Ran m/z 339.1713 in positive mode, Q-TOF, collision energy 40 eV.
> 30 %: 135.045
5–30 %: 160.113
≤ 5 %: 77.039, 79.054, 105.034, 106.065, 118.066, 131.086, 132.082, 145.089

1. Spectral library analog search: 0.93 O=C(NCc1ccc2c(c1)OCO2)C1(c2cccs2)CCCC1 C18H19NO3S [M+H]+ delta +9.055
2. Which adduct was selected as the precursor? [M+H]+
3. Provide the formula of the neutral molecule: C20H22N2O3
4. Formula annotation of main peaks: 160.113 C11H14N+; 135.045 C8H7O2+; 132.082 C9H10N+; 106.065 C7H8N+; 77.039 C6H5+
5. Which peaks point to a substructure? 135.045 = methylenedioxybenzyl or methoxybenzoyl; 77.039 = phenyl
6. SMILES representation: O1COc2ccc(CNC(=O)CN(CC3CC3)c3ccccc3)cc21
